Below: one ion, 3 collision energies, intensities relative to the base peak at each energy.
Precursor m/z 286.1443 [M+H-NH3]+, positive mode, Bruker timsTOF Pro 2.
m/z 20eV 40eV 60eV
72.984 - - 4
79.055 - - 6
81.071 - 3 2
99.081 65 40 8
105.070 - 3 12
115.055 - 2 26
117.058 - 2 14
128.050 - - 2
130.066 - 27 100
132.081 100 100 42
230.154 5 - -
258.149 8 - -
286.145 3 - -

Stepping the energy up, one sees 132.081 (C9H10N+) lose its lead to 130.066 (C9H8N+).
{"fragments": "132.081 C9H10N+, 130.066 C9H8N+, 117.058 C8H7N+, 115.055 C9H7+, 105.070 C8H9+, 99.081 C6H11O+", "formula": "C17H22N2O3", "smiles": "CC1CC(C)C(C(=O)N2Cc3ccccc3CC2C(N)=O)O1"}
